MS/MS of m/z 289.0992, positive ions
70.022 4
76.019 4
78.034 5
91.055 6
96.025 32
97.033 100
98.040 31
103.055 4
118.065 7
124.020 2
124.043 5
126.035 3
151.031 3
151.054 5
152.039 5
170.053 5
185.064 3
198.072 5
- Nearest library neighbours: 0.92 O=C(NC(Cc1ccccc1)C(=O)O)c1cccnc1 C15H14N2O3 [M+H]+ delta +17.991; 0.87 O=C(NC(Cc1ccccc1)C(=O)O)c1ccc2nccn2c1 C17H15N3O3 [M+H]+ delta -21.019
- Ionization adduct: [M+H]+
- Formulas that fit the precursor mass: C15H13FN2O3 (+3.1 ppm), C8H21N2O5PS (+3.6 ppm), C15H16ClF3 (+9.2 ppm); 45 CHNOPSFCl formulas within 10 ppm
- Empirical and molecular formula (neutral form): C15H13FN2O3
- Which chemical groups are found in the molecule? carboxylic acid; amide; benzene ring; pyridine; aryl fluoride
- Annotation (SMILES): O=C(NC(Cc1ccccc1)C(=O)O)c1cncc(F)c1
- What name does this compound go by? (2S)-2-[(5-fluoropyridin-3-yl)formamido]-3-phenylpropanoic acid
- Instrument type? Bruker timsTOF Pro 2
- Which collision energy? 60 eV
